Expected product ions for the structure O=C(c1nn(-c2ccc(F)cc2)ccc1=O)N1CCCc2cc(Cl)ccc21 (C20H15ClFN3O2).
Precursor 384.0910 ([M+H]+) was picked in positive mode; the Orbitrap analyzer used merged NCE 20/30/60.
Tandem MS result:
235.0513  1.00
207.0565  0.56
134.0401  0.54
384.0901  0.30
189.0460  0.15
160.0432  0.12
161.0511  0.10
152.0507  0.08
159.0554  0.07
135.0480  0.04
141.0448  0.04
107.0292  0.04
167.0498  0.03
221.0477  0.03
114.0339  0.02
